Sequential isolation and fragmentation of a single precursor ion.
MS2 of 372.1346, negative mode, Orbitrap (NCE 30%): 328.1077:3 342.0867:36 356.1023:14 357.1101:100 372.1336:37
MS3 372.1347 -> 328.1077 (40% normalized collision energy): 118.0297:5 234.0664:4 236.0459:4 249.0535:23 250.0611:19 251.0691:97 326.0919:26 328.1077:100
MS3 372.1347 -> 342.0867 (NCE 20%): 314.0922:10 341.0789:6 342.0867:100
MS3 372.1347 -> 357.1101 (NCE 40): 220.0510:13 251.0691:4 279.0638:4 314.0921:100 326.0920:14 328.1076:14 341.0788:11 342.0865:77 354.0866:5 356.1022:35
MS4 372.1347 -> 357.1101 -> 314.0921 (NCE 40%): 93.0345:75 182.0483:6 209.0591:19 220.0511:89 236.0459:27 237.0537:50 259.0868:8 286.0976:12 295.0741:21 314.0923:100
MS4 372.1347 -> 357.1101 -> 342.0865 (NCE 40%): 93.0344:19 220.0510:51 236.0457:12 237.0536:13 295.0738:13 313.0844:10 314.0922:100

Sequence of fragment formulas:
C22H18N3O3- -(C2H4O)-> C20H14N3O2-
C22H18N3O3- -(C2H6)-> C20H12N3O3-
C22H18N3O3- -(CH3)-> C21H15N3O3- -(C2H3O)-> C19H12N3O2-
C22H18N3O3- -(CH3)-> C21H15N3O3- -(CH3)-> C20H12N3O3-
Which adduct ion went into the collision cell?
[M-H]-
Molecular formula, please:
C22H19N3O3
SMILES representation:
c1(Oc2ccccc2)ccc(Nc2ncnc3cc(OC)c(OC)cc23)cc1
